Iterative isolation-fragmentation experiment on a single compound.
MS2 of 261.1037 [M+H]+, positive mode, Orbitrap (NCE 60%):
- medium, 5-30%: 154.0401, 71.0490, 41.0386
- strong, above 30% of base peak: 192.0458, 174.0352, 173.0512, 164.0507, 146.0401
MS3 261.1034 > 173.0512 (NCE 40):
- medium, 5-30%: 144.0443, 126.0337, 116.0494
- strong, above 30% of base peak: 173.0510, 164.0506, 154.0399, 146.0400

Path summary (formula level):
C14H14FN2O2+ -(C4H8O2)-> C10H6FN2+
{"formula": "C14H13FN2O2", "smiles": "O=C(NC1CCOC1)c1cc(F)cc2cccnc12"}
